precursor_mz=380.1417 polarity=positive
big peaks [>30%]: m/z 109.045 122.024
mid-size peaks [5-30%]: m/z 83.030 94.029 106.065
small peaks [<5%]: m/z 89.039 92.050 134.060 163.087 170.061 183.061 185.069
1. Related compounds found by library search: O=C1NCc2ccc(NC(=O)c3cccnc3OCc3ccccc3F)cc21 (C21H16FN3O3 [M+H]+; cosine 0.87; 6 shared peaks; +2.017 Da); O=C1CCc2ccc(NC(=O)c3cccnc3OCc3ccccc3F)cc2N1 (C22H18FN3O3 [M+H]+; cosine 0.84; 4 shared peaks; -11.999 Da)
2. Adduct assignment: [M+H]+
3. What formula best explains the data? C21H18FN3O3
4. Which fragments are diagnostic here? 109.045 = fluorobenzyl
5. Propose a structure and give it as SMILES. c1cccc(COc2ncccc2C(=O)Nc2cccc(C(=O)NC)c2)c1F
6. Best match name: 2-[(2-fluorophenyl)methoxy]-N-[3-(methylcarbamoyl)phenyl]pyridine-3-carboxamide
7. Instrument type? Bruker timsTOF Pro 2
8. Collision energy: 60 eV
9. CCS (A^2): 194.2
